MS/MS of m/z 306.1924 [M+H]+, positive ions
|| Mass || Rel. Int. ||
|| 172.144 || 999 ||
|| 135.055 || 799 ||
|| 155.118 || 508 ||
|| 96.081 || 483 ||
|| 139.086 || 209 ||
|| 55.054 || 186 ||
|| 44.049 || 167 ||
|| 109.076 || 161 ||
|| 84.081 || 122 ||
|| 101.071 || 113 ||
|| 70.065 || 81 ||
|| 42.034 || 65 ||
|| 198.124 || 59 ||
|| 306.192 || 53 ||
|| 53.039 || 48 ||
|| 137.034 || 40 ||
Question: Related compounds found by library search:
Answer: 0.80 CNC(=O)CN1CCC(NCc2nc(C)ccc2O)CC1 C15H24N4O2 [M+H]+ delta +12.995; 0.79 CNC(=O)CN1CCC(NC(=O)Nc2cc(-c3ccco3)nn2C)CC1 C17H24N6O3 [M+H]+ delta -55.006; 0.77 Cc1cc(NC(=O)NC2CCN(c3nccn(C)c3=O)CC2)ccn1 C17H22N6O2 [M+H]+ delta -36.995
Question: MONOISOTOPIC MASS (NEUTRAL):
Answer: 305.1852
Question: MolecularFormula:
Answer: C15H23N5O2
Question: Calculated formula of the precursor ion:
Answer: C15H24N5O2+
Question: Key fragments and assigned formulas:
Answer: 172.144 C8H18N3O+; 155.118 C8H15N2O+; 139.086 C7H11N2O+; 135.055 C7H7N2O+; 109.076 C6H9N2+; 96.081 C6H10N+; 55.054 C4H7+; 44.049 C2H6N+
Question: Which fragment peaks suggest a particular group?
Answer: 84.081 = tetrahydropyridinium (piperidine type)
Question: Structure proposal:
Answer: CNC(=O)CN1CCC(NC(=O)Nc2ccnc(C)c2)CC1
Question: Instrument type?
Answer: Orbitrap ID-X, MSn scans merged into one pseudo-MS2
Question: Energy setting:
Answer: NCE 15/20/40/60 merged
